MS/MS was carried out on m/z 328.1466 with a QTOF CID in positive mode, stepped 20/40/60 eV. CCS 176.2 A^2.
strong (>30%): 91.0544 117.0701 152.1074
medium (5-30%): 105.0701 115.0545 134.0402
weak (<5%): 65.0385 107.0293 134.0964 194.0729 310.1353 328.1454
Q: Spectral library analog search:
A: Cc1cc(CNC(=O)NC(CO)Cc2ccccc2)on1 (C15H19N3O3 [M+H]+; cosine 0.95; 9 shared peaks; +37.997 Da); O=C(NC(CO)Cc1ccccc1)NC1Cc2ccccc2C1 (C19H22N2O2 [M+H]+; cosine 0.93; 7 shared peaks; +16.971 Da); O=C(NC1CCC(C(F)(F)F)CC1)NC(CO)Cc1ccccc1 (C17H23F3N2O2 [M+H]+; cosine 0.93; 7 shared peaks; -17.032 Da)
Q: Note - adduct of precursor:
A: [M+H]+
Q: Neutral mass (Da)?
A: 327.1383
Q: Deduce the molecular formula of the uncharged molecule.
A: C18H18FN3O2
Q: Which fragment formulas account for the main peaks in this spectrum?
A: 152.1074 C9H14NO+; 117.0701 C9H9+; 91.0544 C7H7+
Q: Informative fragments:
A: 91.0544 = benzyl/tropylium
Q: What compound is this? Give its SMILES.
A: N#Cc1ccc(F)c(CNC(=O)NC(CO)Cc2ccccc2)c1
Q: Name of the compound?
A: 1-[(5-cyano-2-fluorophenyl)methyl]-3-(1-hydroxy-3-phenylpropan-2-yl)urea
